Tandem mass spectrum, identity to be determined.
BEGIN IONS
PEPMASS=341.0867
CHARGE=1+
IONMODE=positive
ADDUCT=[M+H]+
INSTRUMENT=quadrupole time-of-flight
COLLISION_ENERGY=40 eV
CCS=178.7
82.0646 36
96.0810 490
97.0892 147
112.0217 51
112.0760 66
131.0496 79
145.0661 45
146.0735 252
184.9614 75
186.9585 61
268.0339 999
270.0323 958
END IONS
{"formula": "C15H21BrN2O2", "smiles": "C1(Oc2cccc(Br)c2)CCN(CC(=O)N(C)C)CC1", "name": "2-[4-(3-bromophenoxy)piperidin-1-yl]-N,N-dimethylacetamide"}
